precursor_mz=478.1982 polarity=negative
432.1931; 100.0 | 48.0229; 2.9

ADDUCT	[M+HCOO]-
CANDIDATE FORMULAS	C25H27N3O4 (-0.4 ppm), C13H27F4N9OS (+1.1 ppm), C10H25F6N9O3 (+3.6 ppm), C18H32FN5O2S2 (+4.3 ppm); 64 CHNOPSFCl formulas within 5 ppm
FORMULA	C25H27N3O4
NEUTRAL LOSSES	CH2O2 (formic acid from the adduct) to 432.1931
RDBE	14
SMILES	CC1Cc2cc(-c3ccc(CNC(=O)C4CCC5(CC4)NC(=O)NC5=O)cc3)ccc2O1
INSTRUMENT	Orbitrap ID-X
COLLISION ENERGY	NCE 15%
